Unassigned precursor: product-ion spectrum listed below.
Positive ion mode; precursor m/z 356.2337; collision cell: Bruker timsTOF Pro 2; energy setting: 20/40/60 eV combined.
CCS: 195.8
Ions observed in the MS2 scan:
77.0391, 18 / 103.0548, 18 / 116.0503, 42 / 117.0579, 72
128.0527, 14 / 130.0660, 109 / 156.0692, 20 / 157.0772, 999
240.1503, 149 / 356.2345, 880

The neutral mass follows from [M+H]+ as 356.2337 - 1.0073 = 355.2264 Da.
formula_candidates=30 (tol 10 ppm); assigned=C21H29N3O2; error=+1.3 ppm; rdbe=9
The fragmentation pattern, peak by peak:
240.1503 C15H18N3+, loss of C6H12O2
157.0772 C10H9N2+, loss of C11H21NO2
117.0579 C8H7N+, loss of C13H23N2O2
Cleaved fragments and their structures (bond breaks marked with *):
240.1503 *C1CCN(Cc2ccn(-c3ccccc3)n2)CC1
157.0772 *Cc1ccn(-c2ccccc2)n1
Record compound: 4-[(oxan-2-yl)methoxy]-1-[(1-phenyl-1H-pyrazol-3-yl)methyl]piperidine [C21H29N3O2] c1ccc(-n2ccc(CN3CCC(OCC4CCCCO4)CC3)n2)cc1
